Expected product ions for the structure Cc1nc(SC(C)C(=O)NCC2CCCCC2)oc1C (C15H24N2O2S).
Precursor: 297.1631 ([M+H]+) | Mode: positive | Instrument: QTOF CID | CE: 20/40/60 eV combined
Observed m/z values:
major (over 30%): 156.049, 184.044, 297.164
moderate (5 to 30%): 96.081, 97.101, 98.060, 130.033, 140.144, 186.040
minor (up to 5%): 129.025, 158.045, 183.060
